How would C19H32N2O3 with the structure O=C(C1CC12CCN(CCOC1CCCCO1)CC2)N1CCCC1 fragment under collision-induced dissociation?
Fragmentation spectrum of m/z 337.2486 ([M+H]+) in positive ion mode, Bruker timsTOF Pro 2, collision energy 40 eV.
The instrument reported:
M [5-30%]: 74.061; 86.061; 88.076; 98.061; 164.107; 192.139; 235.181. S [above 30% of base peak]: 85.066; 154.123; 180.139; 182.118; 253.192.
